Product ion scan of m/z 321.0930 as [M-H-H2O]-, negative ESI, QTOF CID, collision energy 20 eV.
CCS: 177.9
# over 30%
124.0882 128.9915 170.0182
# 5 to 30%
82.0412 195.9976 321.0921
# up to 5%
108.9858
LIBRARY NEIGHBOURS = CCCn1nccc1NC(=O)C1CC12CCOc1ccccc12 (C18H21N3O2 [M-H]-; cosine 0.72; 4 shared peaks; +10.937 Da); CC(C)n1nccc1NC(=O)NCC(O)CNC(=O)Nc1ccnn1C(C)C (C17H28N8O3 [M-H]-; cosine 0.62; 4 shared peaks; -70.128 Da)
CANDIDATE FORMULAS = C15H18ClFN4O2 (+1.8 ppm), C15H26ClFOS2 (+3.2 ppm), C8H20F4N6S2 (-5.5 ppm), C18H22F2S2 (-6.6 ppm); 82 CHNOPSFCl formulas within 10 ppm
FORMULA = C15H18ClFN4O2
SMILES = CCCn1nccc1NC(=O)NC(CO)c1ccc(Cl)c(F)c1
